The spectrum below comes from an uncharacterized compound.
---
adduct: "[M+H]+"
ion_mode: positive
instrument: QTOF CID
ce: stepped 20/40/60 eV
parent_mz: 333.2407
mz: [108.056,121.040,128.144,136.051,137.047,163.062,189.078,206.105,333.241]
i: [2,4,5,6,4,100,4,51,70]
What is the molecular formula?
C17H28N6O
Structure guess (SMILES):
CC1(C)C(CNC(=O)Nc2cnc(N3CCNCC3)nc2)C1(C)C
